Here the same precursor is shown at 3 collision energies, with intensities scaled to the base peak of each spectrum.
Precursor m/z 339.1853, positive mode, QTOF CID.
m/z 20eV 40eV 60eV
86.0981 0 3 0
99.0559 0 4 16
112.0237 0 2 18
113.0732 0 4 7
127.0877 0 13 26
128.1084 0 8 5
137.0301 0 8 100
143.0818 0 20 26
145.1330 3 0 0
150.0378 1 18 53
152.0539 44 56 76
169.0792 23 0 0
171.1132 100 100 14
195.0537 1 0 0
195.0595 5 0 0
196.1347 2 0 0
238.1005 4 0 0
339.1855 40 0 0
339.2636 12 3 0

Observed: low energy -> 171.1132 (C8H15N2O2+) base peak; high energy -> 137.0301 (C7H7NS+) base peak.
Question: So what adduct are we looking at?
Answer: [M+H]+
Question: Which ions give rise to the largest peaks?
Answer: 171.1132 C8H15N2O2+; 169.0792 C8H13N2S+; 152.0539 C8H10NS+; 150.0378 C8H8NS+; 143.0818 C6H11N2O2+; 137.0301 C7H7NS+; 127.0877 C6H11N2O+; 112.0237 C5H6NS+
Question: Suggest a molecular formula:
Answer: C16H26N4O2S
Question: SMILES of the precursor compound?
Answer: s1c(C)cnc1C(NC(=O)NCCN1CCCOCC1)C1CC1
